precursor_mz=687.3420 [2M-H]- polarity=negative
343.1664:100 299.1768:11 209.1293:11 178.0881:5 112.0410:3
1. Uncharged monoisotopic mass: 344.1736
2. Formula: C19H24N2O4
3. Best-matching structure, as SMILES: c1(CN(C)C(=O)C2CC(=O)N(C3CCCC3)C2)ccc(C(=O)O)cc1
4. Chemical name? 4-{[1-(1-cyclopentyl-5-oxopyrrolidin-3-yl)-N-methylformamido]methyl}benzoic acid
5. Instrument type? Bruker timsTOF Pro 2
6. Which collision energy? stepped 20/40/60 eV
7. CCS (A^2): 261.3
